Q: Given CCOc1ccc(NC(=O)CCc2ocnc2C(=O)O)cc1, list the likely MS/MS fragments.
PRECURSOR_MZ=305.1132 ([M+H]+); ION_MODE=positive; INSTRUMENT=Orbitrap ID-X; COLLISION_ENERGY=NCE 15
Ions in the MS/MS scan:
Mass | I | ion
--- | --- | ---
287.1026 | 999 | C15H15N2O4+
138.0912 | 835 | C8H12NO+
168.0290 | 313 | C7H6NO4+
305.1130 | 166 | C15H17N2O5+
261.1233 | 152 | C14H17N2O3+
259.1075 | 63 | C14H15N2O3+
216.1018 | 36 | 
140.0342 | 26 | C6H6NO3+
96.0443 | 21 | C5H6NO+
